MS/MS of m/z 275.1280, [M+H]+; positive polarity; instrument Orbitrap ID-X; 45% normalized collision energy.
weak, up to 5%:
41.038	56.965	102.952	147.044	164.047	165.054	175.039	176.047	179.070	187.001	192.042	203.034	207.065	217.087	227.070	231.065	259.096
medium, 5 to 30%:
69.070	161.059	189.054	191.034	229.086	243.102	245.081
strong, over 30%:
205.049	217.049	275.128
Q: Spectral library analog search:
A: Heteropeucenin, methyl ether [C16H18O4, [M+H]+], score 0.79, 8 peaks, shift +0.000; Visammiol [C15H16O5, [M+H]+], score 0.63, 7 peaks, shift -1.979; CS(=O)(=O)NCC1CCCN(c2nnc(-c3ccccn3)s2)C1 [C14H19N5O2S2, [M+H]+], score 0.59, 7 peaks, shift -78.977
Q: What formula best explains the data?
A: C16H18O4
Q: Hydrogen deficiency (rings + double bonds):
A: 8
Q: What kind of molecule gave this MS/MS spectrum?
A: Coumarins and derivatives
Q: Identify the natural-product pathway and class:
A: Shikimates and Phenylpropanoids / Coumarins / Simple coumarins
Q: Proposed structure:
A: COc1cc2oc(=O)ccc2c(OC)c1CC=C(C)C
Q: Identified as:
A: Toddaculin
